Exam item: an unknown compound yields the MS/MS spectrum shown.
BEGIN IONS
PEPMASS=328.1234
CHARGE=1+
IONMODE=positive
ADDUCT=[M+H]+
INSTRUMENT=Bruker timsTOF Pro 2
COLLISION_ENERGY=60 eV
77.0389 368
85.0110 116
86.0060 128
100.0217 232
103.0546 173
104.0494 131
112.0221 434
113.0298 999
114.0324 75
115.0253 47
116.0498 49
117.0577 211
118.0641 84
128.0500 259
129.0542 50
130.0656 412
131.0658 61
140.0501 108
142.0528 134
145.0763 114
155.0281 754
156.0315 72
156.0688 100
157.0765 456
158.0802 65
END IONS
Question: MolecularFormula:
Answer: C16H17N5OS
Question: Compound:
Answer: 3-[(4-methyl-1,3-thiazol-5-yl)methyl]-1-[(1-phenyl-1H-pyrazol-4-yl)methyl]urea
Question: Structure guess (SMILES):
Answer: Cc1ncsc1CNC(=O)NCc1cnn(-c2ccccc2)c1
